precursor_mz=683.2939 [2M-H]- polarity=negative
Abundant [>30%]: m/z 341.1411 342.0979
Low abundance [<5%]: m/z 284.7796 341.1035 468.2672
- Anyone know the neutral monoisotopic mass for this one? 342.1514
- What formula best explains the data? C18H22N4OS
- Give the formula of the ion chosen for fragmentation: C36H43N8O2S2-
- Instrument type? Bruker timsTOF Pro 2
- Collision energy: 40 eV
- CCS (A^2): 256.9
